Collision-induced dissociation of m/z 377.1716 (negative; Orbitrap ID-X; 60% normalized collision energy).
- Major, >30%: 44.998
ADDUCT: [M+HCOO]-
CANDIDATE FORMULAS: C18H24N2O4 (-0.6 ppm), C18H30ClFS (-2.0 ppm), C12H25N6O3P (+2.5 ppm), C15H25FN2O5 (-4.1 ppm), C11H21F5N6 (-4.2 ppm); 20 CHNOPSFCl formulas within 5 ppm
FORMULA: C18H24N2O4
FRAGMENTS: 44.998 CHO2-
SMILES: CC(=O)N1CCC(CNC(=O)CCc2cccc3c2OCO3)CC1
